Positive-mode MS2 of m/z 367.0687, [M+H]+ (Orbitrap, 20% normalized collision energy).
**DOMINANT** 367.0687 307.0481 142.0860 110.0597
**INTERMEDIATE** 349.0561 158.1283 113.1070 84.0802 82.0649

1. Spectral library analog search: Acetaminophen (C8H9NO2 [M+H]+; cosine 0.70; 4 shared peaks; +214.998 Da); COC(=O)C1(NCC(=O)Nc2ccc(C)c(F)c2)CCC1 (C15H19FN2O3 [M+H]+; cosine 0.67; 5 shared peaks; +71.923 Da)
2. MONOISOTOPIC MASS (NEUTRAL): 366.0619
3. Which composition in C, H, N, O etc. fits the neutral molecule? C16H15ClN2O6
4. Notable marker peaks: 84.0802 = tetrahydropyridinium (piperidine type)
5. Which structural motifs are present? ester, imide, methoxy, urea, benzene ring, piperidine, aryl chloride
6. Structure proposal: COC(=O)C1CCN2C(=O)N(c3cc4c(cc3Cl)OCO4)C(=O)C2C1
